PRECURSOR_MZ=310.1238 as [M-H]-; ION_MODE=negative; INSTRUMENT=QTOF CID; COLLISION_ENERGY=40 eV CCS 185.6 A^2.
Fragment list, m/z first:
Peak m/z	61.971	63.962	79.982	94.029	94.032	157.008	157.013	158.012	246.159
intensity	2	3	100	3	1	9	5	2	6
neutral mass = 311.1304
precursor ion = C14H20N3O3S-
formula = C14H21N3O3S
rdbe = 6
smiles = CC1(C)C(CNC(=O)c2ccnc(S(N)(=O)=O)c2)C1(C)C
